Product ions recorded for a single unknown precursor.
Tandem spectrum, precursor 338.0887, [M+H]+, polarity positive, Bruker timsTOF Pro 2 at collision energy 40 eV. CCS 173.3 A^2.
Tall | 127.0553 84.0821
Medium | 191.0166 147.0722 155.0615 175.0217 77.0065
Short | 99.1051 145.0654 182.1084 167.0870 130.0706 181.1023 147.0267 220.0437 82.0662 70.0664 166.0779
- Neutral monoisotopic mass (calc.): 337.0806
- Best-matching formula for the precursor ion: C16H20NO3S2+
- Identify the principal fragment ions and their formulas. 191.0166 C10H7O2S+; 175.0217 C10H7OS+; 147.0722 C6H13NOS+; 127.0553 C10H7+; 84.0821 C5H10N+
- Deduce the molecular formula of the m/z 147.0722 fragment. C6H13NOS+
- To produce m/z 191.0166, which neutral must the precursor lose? C6H13NOS
- Candidate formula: C16H19NO3S2
- Unsaturation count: 8
- Groups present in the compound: sulfonamide; benzene ring
- Any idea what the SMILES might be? c1(S(=O)(=O)N2CCS(=O)C(C)(C)C2)ccc2ccccc2c1
